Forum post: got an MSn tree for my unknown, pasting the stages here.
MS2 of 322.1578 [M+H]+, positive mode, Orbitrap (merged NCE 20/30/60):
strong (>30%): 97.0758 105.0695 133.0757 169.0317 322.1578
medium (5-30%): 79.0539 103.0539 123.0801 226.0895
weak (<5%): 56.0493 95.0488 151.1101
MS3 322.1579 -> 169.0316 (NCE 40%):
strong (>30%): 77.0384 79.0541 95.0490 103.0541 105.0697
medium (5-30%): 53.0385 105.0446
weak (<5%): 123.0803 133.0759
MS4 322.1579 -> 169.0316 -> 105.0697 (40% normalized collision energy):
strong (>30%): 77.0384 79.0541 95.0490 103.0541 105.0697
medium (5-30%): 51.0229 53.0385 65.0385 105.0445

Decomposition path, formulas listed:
C16H24N3O2S+ -(C8H15N3)-> C8H9O2S+ -(O2S)-> C8H9+
1. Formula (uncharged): C16H23N3O2S
2. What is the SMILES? n1c(C)cc(C)n1C(C)CNS(=O)(=O)c1ccc(C)c(C)c1
